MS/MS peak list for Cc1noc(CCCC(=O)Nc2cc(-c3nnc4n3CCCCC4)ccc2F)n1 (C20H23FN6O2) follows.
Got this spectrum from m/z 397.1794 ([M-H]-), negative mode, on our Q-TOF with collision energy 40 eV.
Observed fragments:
strong (over 30%): 245.1210 [C13H14FN4-] 267.1252 [C15H15N4O-] | medium (5 to 30%): 97.0407 [C4H5N2O-] | weak (up to 5%): 157.0399 190.0644 322.1168 [C16H14N6O2-]
Collision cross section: 204.2
